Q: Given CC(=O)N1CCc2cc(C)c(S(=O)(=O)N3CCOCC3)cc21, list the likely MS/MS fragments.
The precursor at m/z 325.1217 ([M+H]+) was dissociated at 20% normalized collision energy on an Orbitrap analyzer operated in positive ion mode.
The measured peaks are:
  86.0599, 26
  132.0808, 8
  138.0713, 4
  174.0914, 15
  175.0992, 3
  192.1019, 100
  202.0975, 13
  238.0535, 6
  256.0640, 26
  325.1218, 59
